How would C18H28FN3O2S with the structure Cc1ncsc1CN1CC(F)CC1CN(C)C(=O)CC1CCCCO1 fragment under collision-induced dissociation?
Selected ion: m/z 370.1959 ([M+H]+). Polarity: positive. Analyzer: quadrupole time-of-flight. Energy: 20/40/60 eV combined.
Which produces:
strong (>30%): 112.0222 370.1972 [C18H29FN3O2S+]
medium (5-30%): 85.0113 102.0720 [C5H9FN+] 213.0862 [C10H14FN2S+] 228.1401 [C12H19FNO2+] 259.1824 [C13H24FN2O2+] 271.1823 [C14H24FN2O2+]
weak (<5%): 85.0656 [C5H9O+] 144.0825 [C7H11FNO+] 257.1664 [C13H22FN2O2+]
